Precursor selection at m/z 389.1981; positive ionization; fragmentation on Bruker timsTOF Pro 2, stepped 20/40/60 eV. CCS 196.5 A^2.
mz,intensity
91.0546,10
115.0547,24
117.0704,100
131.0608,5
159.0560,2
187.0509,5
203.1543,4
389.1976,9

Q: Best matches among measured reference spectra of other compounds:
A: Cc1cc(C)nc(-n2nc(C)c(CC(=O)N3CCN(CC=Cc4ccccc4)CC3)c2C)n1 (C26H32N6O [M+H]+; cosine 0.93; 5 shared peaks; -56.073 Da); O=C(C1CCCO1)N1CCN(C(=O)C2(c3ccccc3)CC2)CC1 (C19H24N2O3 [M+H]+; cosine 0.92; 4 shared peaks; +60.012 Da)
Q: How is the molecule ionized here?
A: [M+H]+
Q: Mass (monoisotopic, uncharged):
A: 388.1899
Q: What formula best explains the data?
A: C23H24N4O2
Q: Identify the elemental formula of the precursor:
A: C23H25N4O2+
Q: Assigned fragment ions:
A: 187.0509 C10H7N2O2+; 131.0608 C8H7N2+; 117.0704 C9H9+; 115.0547 C9H7+; 91.0546 C7H7+
Q: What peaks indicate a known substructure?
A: 91.0546 = benzyl/tropylium
Q: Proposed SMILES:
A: O=C(Cn1c(=O)cnc2ccccc21)N1CCN(CC=Cc2ccccc2)CC1
